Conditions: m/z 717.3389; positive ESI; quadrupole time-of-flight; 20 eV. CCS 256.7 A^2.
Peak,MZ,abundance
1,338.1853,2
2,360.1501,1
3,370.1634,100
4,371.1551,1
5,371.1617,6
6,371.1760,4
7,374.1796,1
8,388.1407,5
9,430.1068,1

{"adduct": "[2M+Na]+", "formula": "C20H21N5O", "precursor_ion": "C40H42N10NaO2+", "fragments": "370.1634 C20H21N5NaO+"}
